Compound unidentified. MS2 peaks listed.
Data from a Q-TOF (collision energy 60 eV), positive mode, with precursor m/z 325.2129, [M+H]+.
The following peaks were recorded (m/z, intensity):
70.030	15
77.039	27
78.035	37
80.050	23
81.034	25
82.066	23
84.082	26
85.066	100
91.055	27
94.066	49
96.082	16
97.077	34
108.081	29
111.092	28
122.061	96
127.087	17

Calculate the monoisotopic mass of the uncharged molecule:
324.2049
Molecular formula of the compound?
C17H28N2O4
Functional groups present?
amide, methoxy, piperazine
What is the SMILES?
COC(C(=O)N1CCN(C(=O)C(OC)C2CC2)C(C)C1)C1CC1
